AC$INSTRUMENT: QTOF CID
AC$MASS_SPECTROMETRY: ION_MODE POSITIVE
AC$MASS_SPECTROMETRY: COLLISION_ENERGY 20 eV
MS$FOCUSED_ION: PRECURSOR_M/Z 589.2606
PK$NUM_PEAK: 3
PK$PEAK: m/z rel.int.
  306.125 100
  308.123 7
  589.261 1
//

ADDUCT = [2M+Na]+
FORMULA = C13H21N3O2S
